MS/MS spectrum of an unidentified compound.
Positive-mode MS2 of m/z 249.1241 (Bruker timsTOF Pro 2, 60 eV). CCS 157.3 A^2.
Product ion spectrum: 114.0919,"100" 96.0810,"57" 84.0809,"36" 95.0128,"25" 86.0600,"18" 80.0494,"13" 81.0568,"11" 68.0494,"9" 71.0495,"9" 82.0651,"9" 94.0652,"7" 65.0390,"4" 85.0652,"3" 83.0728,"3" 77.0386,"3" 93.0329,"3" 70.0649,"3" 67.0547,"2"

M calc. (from [M+H]+): 249.1241 - 1.0073 = 248.1168 Da
Candidates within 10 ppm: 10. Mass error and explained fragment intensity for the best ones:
C13H16N2O3 +2.9 ppm, 100%
C8H17ClN6O +6.4 ppm, 98%
C7H17N6O2P +7.1 ppm, 100%
Result: C13H16N2O3 (+2.9 ppm, RDBE 7). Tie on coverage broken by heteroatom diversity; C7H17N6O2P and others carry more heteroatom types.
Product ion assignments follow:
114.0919 C6H12NO+, loss of C7H5NO2
96.0810 C6H10N+, loss of C7H7NO3
86.0600 C4H8NO+, loss of C9H9NO2
84.0809 C5H10N+, loss of C8H7NO3; tetrahydropyridinium (piperidine type)
81.0568 C5H7N+, loss of C8H10NO3
80.0494 C5H6N+, loss of C8H11NO3
68.0494 C4H6N+, loss of C9H11NO3
Structural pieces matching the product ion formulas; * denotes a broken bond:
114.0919 *CN1CCCC(O)C1
96.0810 *CN1CCCC(*)C1
84.0809 *C1CCCN(*)C1
81.0568 *C1CCCN(*)C1
Best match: OC1CCCN(Cc2cc(-c3ccco3)on2)C1 [C13H16N2O3]
